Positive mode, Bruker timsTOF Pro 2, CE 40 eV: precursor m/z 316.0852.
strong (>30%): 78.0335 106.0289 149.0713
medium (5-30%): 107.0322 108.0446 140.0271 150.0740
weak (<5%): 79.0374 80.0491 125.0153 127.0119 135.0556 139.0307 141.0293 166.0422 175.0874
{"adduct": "[M+H]+", "neutral_mass": "315.0775", "formula": "C16H14ClN3O2", "fragments": "149.0713 C8H9N2O+, 140.0271 C7H7ClN+, 108.0446 C6H6NO+, 106.0289 C6H4NO+, 78.0335 C5H4N+", "diagnostic_ions": "125.0153 = chlorobenzyl", "rdbe": "11", "groups": "amide, lactam, benzene ring, pyridine, piperazine, aryl chloride", "smiles": "O=C1NCCN(C(=O)c2cccnc2)C1c1ccccc1Cl"}
